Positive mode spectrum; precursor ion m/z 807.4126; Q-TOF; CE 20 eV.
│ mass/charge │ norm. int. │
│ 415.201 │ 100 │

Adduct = [2M+Na]+
Formula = C21H29FN2O4
Precursor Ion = C42H58F2N4NaO8+
